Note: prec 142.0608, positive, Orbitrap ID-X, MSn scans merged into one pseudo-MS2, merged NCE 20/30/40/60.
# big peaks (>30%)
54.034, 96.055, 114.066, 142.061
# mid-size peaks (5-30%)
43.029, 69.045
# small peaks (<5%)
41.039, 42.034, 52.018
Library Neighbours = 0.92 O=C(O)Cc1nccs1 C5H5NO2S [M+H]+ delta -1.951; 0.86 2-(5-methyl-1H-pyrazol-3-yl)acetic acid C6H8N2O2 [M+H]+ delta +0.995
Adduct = [M+H]+
Formula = C5H7N3O2
Neutral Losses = CO (carbon monoxide) to 114.066; CH2O2 (formic acid (or H2O + CO)) to 96.055
Groups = carboxylic acid
Smiles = Cn1ncnc1CC(=O)O
Name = 2-(1-methyl-1H-1,2,4-triazol-5-yl)acetic acid
